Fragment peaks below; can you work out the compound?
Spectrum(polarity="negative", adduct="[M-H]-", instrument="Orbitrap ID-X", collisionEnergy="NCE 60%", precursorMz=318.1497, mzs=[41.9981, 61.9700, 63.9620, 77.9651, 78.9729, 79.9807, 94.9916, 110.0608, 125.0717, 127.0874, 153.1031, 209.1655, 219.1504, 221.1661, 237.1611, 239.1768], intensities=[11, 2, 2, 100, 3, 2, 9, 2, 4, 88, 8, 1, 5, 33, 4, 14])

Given [M-H]-, one obtains M = 318.1497 + 1.0073 = 319.1570 Da.
Tolerance 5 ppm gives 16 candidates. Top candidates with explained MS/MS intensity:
C11H19F2N7O2 +0.5 ppm, 41%
C12H23FN5O2P -1.1 ppm, 59%
C13H25N3O4S +1.3 ppm, 99%
C13H23ClFN5O -1.7 ppm, 53%
C9H24F2N5O3P -4.7 ppm, 54%
m/z 77.9651: NO2S- (C13H25N3O4S); unassigned (C12H23FN5O2P).
Looks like C13H25N3O4S is the answer: fragments fit, +1.3 ppm, RDBE 3.
Sub-formulas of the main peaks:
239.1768 C13H23N2O2-, loss of HNO2S
237.1611 C13H21N2O2-, loss of H3NO2S
221.1661 C13H21N2O-, loss of H3NO3S
219.1504 C13H19N2O-, loss of H5NO3S
153.1031 C8H13N2O-, loss of C5H11NO3S
127.0874 C6H11N2O-, loss of C7H13NO3S
94.9916 H3N2O2S-, loss of C13H21NO2
77.9651 NO2S-, loss of C13H24N2O2
41.9981 CNO-, loss of C12H24N2O3S; cyanate
Candidate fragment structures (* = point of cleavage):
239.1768 *N1CCC(C(=O)NC2CCC(CO)CC2)CC1
237.1611 *N1CCC(C(=O)NC2CCC(CO)CC2)CC1
221.1661 *CC1CCC(NC(=O)C2CCN(*)CC2)CC1
219.1504 *CC1CCC(NC(=O)C2CCN(*)CC2)CC1
Record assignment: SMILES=NS(=O)(=O)N1CCC(C(=O)NC2CCC(CO)CC2)CC1; formula=C13H25N3O4S
